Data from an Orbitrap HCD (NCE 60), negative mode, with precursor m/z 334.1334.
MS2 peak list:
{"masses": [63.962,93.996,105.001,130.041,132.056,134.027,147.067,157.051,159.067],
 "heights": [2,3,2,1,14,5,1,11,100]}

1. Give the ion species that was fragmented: [M-H]-
2. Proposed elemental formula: C15H21N5O2S
3. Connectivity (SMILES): Cc1cc2ncnc(N3CC(CN(C)S(=O)(=O)C4CC4)C3)c2[nH]1
